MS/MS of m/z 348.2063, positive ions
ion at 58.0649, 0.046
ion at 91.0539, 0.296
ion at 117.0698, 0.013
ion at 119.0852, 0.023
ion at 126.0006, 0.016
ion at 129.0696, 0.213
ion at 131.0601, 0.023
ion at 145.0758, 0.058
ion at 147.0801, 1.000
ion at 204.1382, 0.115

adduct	[M+H]+
candidate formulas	C14H29N5O3S (-0.3 ppm), C22H25N3O (-2.1 ppm), C15H22FN9 (+2.3 ppm), C9H24F3N9O2 (-4.3 ppm); 12 CHNOPSFCl formulas within 5 ppm
formula	C22H25N3O
diagnostic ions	91.0539 = benzyl/tropylium
groups	amide; benzene ring; imidazole
smiles	C(CC(=O)NCCCn1ccnc1-c1ccccc1)Cc1ccccc1
instrument	Orbitrap ID-X
collision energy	60% (normalized)
